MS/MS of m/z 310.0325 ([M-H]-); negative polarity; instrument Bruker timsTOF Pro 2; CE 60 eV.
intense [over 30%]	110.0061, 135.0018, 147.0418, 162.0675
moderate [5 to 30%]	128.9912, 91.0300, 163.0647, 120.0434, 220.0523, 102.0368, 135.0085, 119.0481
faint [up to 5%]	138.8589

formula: C12H13N3O3S2
smiles: O=C(Cc1cn2ccsc2n1)NC1(C(=O)O)CCSC1
